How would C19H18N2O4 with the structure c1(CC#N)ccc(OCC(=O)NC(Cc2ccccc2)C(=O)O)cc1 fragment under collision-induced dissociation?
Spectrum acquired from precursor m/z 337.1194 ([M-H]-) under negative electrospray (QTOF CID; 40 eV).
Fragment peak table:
Large (30-100%):
103.0552	113.0118	132.0458	144.0465	147.0456	164.0713
Medium (5-30%):
91.0543	116.0508	119.0499	146.0604	172.0408	174.0535
Small (0-5%):
118.0651	131.0617	143.0595	156.0454	204.0646	204.0696	205.0674
Ion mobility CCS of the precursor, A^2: 180.3
